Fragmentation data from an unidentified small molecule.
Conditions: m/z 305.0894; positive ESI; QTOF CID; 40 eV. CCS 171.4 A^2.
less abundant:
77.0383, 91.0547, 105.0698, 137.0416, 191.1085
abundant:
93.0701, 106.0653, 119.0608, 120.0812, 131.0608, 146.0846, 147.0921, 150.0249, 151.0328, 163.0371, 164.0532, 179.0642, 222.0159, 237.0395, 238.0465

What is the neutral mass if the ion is [M+H]+? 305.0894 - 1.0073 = 304.0821 Da.
Considering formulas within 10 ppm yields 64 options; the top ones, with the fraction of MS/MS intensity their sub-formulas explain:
C14H16N4S2 +1.6 ppm, 99%
C13H18ClFN2OS +2.9 ppm, 94%
C12H18FN2O2PS +3.5 ppm, 94%
C11H14F2N4O2S +5.2 ppm, 100%
Fragment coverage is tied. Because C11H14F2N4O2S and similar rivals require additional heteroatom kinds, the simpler C14H16N4S2 is chosen (+1.6 ppm; RDBE 9).
Product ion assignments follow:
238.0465 C10H12N3S2+, loss of C4H5N
237.0395 C10H11N3S2+, loss of C4H6N
222.0159 C9H8N3S2+, loss of C5H9N
120.0812 C8H10N+, loss of C6H7N3S2
106.0653 C7H8N+, loss of C7H9N3S2
105.0698 C8H9+, loss of C6H8N4S2
93.0701 C7H9+, loss of C7H8N4S2
Spectrum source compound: CCc1ccc(Nc2nnc(SCCCC#N)s2)cc1, C14H16N4S2.
